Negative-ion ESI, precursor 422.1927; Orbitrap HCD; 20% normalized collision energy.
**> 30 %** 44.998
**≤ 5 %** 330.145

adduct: [M+HCOO]-
formula: C19H27N3O5
fragments: 330.145 C17H20N3O4-; 44.998 CHO2-
groups: ester; lactam; urea; benzene ring
smiles: CCOC(=O)CCNC(=O)NCC1CC(=O)N(c2ccc(OCC)cc2)C1
